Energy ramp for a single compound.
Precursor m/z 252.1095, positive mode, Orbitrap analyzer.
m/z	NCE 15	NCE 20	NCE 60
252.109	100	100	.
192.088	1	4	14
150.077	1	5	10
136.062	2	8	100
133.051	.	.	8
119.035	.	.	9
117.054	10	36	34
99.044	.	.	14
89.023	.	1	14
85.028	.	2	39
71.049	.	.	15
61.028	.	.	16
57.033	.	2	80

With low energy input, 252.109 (C10H14N5O3+) is the prominent product ion; with high energy input, 136.062 (C5H6N5+) is.
Adduct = [M+H]+
Fragments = 192.088 C8H10N5O+, 136.062 C5H6N5+, 117.054 C5H9O3+, 99.044 C5H7O2+, 89.023 C3H5O3+, 85.028 C4H5O2+, 71.049 C4H7O+, 61.028 C2H5O2+
Formula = C10H13N5O3
Class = Imidazopyrimidines / Purines and purine derivatives
Smiles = COC(=O)C(O)CCn1cnc2c(N)ncnc21
